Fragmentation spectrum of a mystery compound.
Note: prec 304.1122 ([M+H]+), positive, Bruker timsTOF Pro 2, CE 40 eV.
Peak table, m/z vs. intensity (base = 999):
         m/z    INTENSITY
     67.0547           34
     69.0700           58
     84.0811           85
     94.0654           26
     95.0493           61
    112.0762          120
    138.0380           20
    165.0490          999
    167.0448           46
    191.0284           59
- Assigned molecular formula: C15H17N3O2S
- Structure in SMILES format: Cc1ccc2nc(NC(=O)C3CCCCC(=O)N3)sc2c1
